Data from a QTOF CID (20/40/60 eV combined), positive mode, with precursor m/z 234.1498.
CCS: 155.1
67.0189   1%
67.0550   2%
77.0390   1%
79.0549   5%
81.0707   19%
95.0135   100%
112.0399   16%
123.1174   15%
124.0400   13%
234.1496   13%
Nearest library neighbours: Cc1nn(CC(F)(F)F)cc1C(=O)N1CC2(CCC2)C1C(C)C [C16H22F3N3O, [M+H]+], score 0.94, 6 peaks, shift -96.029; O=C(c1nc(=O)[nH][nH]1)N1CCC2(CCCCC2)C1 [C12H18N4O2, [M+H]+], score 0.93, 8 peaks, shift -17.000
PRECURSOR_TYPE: [M+H-H2O]+
Which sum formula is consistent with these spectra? C14H21NO3
Identify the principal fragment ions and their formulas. 124.0400 C6H6NO2+; 123.1174 C9H15+; 112.0399 C5H6NO2+; 95.0135 C5H3O2+; 81.0707 C6H9+
Resolved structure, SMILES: CC(O)(CNC(=O)c1ccoc1)C1CCCCC1
What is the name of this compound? N-(2-cyclohexyl-2-hydroxypropyl)furan-3-carboxamide
